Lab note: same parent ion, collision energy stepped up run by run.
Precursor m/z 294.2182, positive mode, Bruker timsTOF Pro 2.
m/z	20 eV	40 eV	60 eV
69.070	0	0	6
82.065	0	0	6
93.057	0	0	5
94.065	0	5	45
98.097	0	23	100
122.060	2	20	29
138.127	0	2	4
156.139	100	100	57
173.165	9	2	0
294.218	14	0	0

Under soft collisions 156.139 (C9H18NO+) leads; under hard collisions 98.097 (C6H12N+) leads.
- What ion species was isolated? [M+H]+
- Which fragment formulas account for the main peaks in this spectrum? 156.139 C9H18NO+; 122.060 C7H8NO+; 98.097 C6H12N+; 94.065 C6H8N+
- Which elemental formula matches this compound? C16H27N3O2
- Report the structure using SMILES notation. Cc1ccc(O)c(CNCC2CCN(CC(C)O)CC2)n1
- Identified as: 2-[({[1-(2-hydroxypropyl)piperidin-4-yl]methyl}amino)methyl]-6-methylpyridin-3-ol
